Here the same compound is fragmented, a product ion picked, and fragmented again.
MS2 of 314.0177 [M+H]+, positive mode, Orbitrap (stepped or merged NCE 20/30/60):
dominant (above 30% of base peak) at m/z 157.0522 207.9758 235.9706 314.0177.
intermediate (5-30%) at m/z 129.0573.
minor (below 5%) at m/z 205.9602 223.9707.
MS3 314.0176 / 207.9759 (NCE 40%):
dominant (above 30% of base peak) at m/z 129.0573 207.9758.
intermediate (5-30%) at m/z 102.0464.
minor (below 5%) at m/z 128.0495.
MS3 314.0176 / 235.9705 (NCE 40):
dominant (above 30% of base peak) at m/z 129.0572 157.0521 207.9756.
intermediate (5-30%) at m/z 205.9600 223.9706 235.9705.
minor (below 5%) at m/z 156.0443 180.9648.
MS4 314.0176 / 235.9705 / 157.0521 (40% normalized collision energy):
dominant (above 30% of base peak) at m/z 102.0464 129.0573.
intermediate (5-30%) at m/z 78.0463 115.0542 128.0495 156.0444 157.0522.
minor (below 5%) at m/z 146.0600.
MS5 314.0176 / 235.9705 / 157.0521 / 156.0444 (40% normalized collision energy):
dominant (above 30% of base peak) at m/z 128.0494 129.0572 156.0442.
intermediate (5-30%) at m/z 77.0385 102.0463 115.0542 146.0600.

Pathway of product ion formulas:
C16H13BrNO+, minus C7H6O gives C9H7BrN+
C16H13BrNO+, minus C6H6 gives C10H7BrNO+, minus Br gives C10H7NO+, minus H gives C10H6NO+
1. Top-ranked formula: C16H12BrNO
2. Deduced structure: O=c1[nH]c2ccc(Br)cc2cc1Cc1ccccc1
